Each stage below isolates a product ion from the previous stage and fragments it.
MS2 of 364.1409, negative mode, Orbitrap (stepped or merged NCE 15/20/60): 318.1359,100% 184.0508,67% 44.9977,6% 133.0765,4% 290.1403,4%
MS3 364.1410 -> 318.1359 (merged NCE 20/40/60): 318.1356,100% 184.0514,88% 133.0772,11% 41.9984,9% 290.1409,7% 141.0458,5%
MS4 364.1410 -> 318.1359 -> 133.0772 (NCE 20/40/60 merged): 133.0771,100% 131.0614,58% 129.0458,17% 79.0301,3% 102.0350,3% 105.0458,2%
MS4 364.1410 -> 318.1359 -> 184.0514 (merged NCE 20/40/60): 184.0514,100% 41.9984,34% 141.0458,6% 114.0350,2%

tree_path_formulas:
C19H18N5O3- -(CH2O2)-> C18H16N5O- -(C10H7N3O)-> C8H9N2-
C19H18N5O3- -(CH2O2)-> C18H16N5O- -(C8H10N2)-> C10H6N3O-
- What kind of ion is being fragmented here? [M+HCOO]-
- Determine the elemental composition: C18H17N5O
- Molecular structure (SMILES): O=C(Nc1cccc(-c2ccn[nH]2)c1)c1ncnc2c1CCCC2
